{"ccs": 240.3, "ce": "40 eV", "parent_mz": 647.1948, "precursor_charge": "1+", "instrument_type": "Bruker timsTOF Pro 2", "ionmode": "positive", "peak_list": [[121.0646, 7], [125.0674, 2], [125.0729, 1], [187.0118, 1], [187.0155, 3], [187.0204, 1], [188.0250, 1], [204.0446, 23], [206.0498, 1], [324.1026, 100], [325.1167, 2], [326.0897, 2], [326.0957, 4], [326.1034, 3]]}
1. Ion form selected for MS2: [2M+H]+
2. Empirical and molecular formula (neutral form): C14H17N3O4S
3. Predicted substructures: phenol; sulfonamide; benzene ring; pyrazole
4. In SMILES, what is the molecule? n12ncc(S(=O)(=O)NC(C)c3cccc(O)c3)c1OCCC2
